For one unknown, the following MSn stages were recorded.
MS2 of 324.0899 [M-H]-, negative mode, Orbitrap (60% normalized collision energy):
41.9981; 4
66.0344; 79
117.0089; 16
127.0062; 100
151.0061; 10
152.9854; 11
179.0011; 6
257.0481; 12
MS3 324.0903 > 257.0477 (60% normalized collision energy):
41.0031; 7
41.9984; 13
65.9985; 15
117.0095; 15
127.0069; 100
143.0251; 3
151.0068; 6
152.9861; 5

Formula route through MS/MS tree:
C18H15ClN3O- -(C4H5N)-> C14H10ClN2O-
Question: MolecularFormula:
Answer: C18H16ClN3O
Question: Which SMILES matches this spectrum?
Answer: O=C(Nc1ccc(Cl)nc1)C(Cc1ccccc1)n1cccc1
